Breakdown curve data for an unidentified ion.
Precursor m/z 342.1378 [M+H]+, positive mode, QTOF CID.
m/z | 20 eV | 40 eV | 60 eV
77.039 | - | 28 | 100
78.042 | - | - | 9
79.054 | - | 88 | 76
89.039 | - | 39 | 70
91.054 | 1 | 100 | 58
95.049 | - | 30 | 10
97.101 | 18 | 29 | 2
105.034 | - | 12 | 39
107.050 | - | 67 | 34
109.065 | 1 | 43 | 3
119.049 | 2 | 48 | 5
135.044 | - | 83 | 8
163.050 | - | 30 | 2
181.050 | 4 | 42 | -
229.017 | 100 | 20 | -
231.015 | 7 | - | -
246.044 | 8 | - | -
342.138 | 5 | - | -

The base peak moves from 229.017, C9H9O5S+, at the lowest energy to 77.039, C6H5+, at the highest.
FRAGMENTS: 229.017 C9H9O5S+, 135.044 C8H7O2+, 119.049 C8H7O+, 109.065 C7H9O+, 107.050 C7H7O+, 105.034 C7H5O+, 97.101 C7H13+, 91.054 C7H7+
FORMULA: C16H23NO5S
SMILES: COc1ccc(CC(=O)O)cc1S(=O)(=O)NCC1CCCC1C
NAME: 2-(4-methoxy-3-{[(2-methylcyclopentyl)methyl]sulfamoyl}phenyl)acetic acid
